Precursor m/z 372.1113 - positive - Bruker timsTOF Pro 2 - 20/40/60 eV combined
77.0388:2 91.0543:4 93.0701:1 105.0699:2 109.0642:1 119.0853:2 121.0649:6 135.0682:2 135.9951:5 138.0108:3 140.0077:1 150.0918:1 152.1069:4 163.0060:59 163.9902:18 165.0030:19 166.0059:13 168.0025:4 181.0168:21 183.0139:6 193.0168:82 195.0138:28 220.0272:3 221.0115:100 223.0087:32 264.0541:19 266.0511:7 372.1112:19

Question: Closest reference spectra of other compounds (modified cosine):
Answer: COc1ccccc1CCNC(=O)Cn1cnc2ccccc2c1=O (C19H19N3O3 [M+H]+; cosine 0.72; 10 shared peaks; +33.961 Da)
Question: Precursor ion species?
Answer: [M+H]+
Question: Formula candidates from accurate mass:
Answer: C19H18ClN3O3 (+1.0 ppm), C12H14F5N5O3 (+6.3 ppm), C15H14ClN9O (+8.2 ppm); 116 CHNOPSFCl formulas within 10 ppm
Question: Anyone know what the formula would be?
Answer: C19H18ClN3O3
Question: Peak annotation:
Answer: 264.0541 C12H11ClN3O2+; 221.0115 C10H6ClN2O2+; 193.0168 C9H6ClN2O+; 181.0168 C8H6ClN2O+; 163.9902 C8H3ClNO+; 163.0060 C8H4ClN2+; 121.0649 C8H9O+; 91.0543 C7H7+
Question: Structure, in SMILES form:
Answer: Cc1cccc(OCCNC(=O)Cn2cnc3ccc(Cl)cc3c2=O)c1
